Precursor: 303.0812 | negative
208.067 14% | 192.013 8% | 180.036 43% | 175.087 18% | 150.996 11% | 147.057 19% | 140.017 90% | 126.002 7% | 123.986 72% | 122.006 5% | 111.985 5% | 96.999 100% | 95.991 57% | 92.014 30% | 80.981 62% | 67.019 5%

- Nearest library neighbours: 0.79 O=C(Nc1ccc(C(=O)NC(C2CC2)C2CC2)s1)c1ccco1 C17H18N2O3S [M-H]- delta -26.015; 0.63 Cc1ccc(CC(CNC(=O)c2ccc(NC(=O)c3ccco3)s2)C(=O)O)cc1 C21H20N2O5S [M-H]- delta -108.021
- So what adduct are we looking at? [M-H]-
- Which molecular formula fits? C15H16N2O3S
- RDB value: 9
- What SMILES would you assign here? O=C(Nc1ccc(C(=O)NCC2CCC2)s1)c1ccco1
- Which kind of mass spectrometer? Bruker timsTOF Pro 2
- Energy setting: 60 eV
- CCS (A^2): 179.2
